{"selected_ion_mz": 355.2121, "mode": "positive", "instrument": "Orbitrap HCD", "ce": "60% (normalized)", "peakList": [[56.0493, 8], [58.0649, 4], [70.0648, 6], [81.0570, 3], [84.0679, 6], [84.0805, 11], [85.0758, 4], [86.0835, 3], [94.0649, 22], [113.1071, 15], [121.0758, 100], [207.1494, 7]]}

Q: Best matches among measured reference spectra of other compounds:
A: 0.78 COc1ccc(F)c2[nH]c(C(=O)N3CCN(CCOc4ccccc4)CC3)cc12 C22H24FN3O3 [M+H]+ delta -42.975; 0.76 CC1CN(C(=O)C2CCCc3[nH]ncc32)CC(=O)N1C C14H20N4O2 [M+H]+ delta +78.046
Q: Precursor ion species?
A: [M+H]+
Q: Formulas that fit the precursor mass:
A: C12H30N6O4S (-0.3 ppm), C10H24F2N10O2 (-1.0 ppm), C20H26N4O2 (-2.1 ppm), C13H23FN10O (+2.2 ppm); 21 CHNOPSFCl formulas within 5 ppm
Q: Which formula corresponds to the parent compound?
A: C20H26N4O2
Q: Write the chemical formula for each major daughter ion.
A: 121.0758 C7H9N2+, 113.1071 C6H13N2+, 94.0649 C6H8N+, 84.0805 C5H10N+, 56.0493 C3H6N+
Q: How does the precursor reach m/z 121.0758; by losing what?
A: C13H18N2O2
Q: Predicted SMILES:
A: O=C(C1CCc2[nH]ncc2C1)N1CCN(CCOc2ccccc2)CC1
